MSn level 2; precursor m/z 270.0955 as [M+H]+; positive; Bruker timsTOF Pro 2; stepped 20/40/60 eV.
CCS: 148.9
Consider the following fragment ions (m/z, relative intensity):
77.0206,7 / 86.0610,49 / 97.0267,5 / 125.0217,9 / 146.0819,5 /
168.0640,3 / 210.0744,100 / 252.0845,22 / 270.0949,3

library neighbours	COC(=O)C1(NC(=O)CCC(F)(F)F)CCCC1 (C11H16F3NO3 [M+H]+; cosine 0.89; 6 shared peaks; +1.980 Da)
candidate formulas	C10H14F3NO4 (+2.7 ppm), C6H13F2N7OS (+4.4 ppm), C11H15F4NS (+7.8 ppm), C13H19NOS2 (-9.6 ppm); 20 CHNOPSFCl formulas within 10 ppm
formula	C10H14F3NO4
name	2-[4-(4,4,4-trifluorobutanoyl)morpholin-3-yl]acetic acid
smiles	O=C(O)CC1COCCN1C(=O)CCC(F)(F)F
